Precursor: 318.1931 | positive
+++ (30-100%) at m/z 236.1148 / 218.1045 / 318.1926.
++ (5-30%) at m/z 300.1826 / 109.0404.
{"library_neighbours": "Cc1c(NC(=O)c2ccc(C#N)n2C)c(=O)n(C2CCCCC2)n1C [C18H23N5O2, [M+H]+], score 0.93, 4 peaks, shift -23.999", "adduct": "[M+H]+", "formula": "C16H23N5O2", "smiles": "Cc1c(NC(=O)c2ccn(C)n2)c(=O)n(C2CCCCC2)n1C", "instrument": "Bruker timsTOF Pro 2", "collision_energy": "20 eV", "ccs": "178.4"}
